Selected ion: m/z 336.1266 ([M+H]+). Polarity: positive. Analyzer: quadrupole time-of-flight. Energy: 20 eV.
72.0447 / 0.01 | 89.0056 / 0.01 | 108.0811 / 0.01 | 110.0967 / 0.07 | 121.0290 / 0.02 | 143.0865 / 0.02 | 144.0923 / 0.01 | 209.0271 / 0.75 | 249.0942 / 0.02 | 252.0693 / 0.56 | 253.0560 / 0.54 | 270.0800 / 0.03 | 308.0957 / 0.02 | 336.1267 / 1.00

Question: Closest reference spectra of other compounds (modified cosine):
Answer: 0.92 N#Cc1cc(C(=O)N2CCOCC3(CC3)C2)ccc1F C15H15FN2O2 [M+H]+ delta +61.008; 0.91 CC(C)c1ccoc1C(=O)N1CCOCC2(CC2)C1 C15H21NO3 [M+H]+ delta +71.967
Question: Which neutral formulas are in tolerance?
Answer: C9H23ClFN5O3S (-0.3 ppm), C11H20F3NO7 (+0.4 ppm), C17H21NO4S (+0.6 ppm), C10H24ClFN3O4P (+4.8 ppm), C13H21NO9 (-6.9 ppm); 57 CHNOPSFCl formulas within 10 ppm
Question: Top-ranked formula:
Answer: C17H21NO4S
Question: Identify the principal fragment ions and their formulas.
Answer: 252.0693 C12H14NO3S+, 209.0271 C10H9O3S+, 110.0967 C7H12N+
Question: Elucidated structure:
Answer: O=C(c1ccc(S(=O)(=O)C2CC2)cc1)N1CCOCC2(CC2)C1
